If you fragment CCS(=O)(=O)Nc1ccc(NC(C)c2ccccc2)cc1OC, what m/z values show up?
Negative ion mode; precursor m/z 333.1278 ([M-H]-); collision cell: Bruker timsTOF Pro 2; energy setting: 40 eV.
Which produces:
**dominant** 93.0022 [C2H5O2S-]
**intermediate** 228.0582 213.0333 [C8H9N2O3S-] 121.0402 107.0625 [C6H7N2-] 63.9632 [O2S-]
**minor** 199.0192 121.0432
Ion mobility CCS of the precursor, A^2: 184.5
